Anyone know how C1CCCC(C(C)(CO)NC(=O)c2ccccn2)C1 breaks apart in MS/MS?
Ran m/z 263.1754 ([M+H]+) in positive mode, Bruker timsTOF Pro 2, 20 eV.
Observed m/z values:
**MAJOR** 123.056
**MODERATE** 123.118 106.030 81.071 78.034
**MINOR** 263.177 245.166 140.144
